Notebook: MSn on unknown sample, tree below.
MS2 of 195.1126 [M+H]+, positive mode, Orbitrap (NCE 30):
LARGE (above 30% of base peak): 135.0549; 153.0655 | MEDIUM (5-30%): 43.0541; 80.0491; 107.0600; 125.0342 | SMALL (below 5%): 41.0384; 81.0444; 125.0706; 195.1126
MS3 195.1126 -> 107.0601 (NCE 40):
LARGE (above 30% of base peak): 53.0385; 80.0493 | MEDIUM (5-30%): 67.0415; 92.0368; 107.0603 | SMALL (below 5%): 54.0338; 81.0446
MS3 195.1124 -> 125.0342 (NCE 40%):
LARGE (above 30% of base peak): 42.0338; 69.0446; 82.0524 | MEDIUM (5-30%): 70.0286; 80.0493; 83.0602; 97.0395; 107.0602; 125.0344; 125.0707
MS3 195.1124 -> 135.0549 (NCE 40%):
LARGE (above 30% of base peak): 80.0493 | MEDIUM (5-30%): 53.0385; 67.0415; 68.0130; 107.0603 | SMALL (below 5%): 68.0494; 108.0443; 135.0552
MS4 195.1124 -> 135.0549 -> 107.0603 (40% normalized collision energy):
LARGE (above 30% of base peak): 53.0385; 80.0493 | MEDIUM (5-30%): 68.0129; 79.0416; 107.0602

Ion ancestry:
C10H15N2O2+ -(C4H8O2)-> C6H7N2+
C10H15N2O2+ -(C5H10)-> C5H5N2O2+
C10H15N2O2+ -(C3H8O)-> C7H7N2O+ -(CO)-> C6H7N2+
Formula: C10H14N2O2
Name: 5-cyclopropyl-1-(propan-2-yl)-1H-pyrazole-4-carboxylic acid
Smiles: CC(C)n1ncc(C(=O)O)c1C1CC1
